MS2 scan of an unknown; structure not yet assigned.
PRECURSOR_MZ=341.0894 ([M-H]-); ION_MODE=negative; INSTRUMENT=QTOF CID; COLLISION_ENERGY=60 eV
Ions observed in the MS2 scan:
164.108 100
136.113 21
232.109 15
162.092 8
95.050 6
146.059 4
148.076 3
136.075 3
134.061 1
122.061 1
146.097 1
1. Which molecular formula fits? C14H16F2N4O2S
2. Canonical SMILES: CC1CCN(C(=O)Nc2nnc(C(F)F)s2)C(c2ccco2)C1
